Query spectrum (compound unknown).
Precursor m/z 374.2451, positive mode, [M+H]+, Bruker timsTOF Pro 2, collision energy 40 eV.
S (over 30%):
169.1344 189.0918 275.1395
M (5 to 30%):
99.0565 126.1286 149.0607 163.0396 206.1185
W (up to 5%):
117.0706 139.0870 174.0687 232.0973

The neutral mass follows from [M+H]+ as 374.2451 - 1.0073 = 373.2378 Da.
Tolerance 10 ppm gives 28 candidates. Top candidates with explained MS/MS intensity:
C14H31N9OS +1.6 ppm, 74%
C21H31N3O3 +3.4 ppm, 98%
C16H32ClN7O +5.7 ppm, 98%
Tied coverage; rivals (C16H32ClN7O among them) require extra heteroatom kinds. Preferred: C21H31N3O3, +3.4 ppm, RDBE 8.
My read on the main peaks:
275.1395 C15H19N2O3+, loss of C6H13N
232.0973 C13H14NO3+, loss of C8H18N2
206.1185 C12H16NO2+, loss of C9H16N2O
189.0918 C12H13O2+, loss of C9H19N3O
169.1344 C9H17N2O+, loss of C12H15NO2
149.0607 C9H9O2+, loss of C12H23N3O
139.0870 C7H11N2O+, loss of C14H21NO2
126.1286 C8H16N+, loss of C13H16N2O3
99.0565 C4H7N2O+, loss of C17H25NO2
Cleavage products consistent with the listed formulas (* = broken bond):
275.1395 *CCNC(=O)N1CCCC1c1cccc2c1OCCO2
232.0973 *C(=O)N1CCCC1c1cccc2c1OCCO2
206.1185 *N1CCCC1c1cccc2c1OCCO2
189.0918 *CCCC(*)c1cccc2c1OCCO2
Pretty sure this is CC1CCN(CCNC(=O)N2CCCC2c2cccc3c2OCCO3)CC1 - formula checks out as C21H31N3O3.
